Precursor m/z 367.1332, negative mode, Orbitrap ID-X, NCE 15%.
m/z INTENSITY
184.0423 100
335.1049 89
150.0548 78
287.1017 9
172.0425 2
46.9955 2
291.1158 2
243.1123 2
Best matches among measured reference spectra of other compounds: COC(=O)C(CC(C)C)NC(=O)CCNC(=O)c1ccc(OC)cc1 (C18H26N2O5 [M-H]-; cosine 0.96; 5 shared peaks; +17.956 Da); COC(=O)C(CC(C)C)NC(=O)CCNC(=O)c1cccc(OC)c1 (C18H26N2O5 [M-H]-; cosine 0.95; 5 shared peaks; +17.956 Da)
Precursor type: [M-H]-
What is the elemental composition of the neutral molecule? C17H24N2O5S
Which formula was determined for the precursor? C17H23N2O5S-
SMILES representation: COC(=O)C(CCSC)NC(=O)CCNC(=O)c1cccc(OC)c1
